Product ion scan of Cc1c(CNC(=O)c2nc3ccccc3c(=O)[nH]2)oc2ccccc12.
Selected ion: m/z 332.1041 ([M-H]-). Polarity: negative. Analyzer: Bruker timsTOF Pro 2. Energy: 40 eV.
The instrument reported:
strong (>30%): 145.0410
medium (5-30%): 144.0331 169.0409 212.0471 314.0940
weak (<5%): 131.0505 133.0662 199.0392
Collision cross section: 186.8
